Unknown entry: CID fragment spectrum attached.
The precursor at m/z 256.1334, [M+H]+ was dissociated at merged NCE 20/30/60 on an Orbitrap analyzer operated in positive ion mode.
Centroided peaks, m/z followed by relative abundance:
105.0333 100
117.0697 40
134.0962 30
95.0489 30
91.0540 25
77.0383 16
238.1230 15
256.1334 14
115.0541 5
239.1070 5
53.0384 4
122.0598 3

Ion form [M+H]+; neutral M computed as 256.1334 - 1.0073 = 255.1261.
Q: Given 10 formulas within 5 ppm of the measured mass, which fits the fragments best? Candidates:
C16H17NO2 +0.8 ppm, 100%
C9H17N7S -1.9 ppm, 46%
C6H15F2N7O2 +2.3 ppm, 76%
C13H18FNO3 -3.7 ppm, 98%
C11H18ClN5 +4.1 ppm, 42%
Taking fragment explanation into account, C16H17NO2 ranks highest (+0.8 ppm; RDBE 9).
Peak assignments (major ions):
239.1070 C16H15O2+, loss of ammonia (H3N)
238.1230 C16H16NO+, loss of water (H2O)
134.0962 C9H12N+, loss of C7H6O2
117.0697 C9H9+, loss of C7H9NO2
115.0541 C9H7+, loss of C7H11NO2
105.0333 C7H5O+, loss of C9H13NO; benzoyl
91.0540 C7H7+, loss of C9H11NO2; benzyl/tropylium
77.0383 C6H5+, loss of C10H13NO2; phenyl
Fragment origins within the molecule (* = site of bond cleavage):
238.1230 *CC(Cc1ccccc1)NC(=O)c1ccccc1
134.0962 *CC(Cc1ccccc1)N*
117.0697 *CC(*)Cc1ccccc1
115.0541 *CC(*)Cc1ccccc1
The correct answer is N-benzoylphenylalaninol, C16H17NO2, SMILES O=C(NC(CO)Cc1ccccc1)c1ccccc1.
